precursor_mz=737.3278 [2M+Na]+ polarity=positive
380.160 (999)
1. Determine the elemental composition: C19H23N3O4
2. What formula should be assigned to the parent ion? C38H46N6NaO8+
3. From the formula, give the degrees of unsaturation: 10
4. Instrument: Bruker timsTOF Pro 2
5. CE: 40 eV
6. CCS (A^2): 261.2
